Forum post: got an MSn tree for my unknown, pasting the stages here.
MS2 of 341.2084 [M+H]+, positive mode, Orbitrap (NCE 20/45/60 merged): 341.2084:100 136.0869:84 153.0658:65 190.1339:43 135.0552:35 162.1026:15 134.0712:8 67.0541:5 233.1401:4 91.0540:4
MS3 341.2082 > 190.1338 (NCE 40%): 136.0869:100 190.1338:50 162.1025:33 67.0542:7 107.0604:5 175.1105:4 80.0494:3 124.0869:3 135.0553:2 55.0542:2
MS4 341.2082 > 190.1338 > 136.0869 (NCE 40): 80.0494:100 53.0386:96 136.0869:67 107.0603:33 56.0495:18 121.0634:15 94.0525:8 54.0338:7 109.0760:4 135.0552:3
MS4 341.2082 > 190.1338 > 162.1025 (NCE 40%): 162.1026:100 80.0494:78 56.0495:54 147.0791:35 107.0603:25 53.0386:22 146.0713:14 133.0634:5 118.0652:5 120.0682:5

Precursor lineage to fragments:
C18H25N6O+ -(C7H9N3O)-> C11H16N3+ -(C4H6)-> C7H10N3+
C18H25N6O+ -(C7H9N3O)-> C11H16N3+ -(C2H4)-> C9H12N3+
Elemental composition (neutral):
C18H24N6O
SMILES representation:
CCc1cc(N2CCC(NC(=O)c3cc4n(n3)CCC4)CC2)ncn1
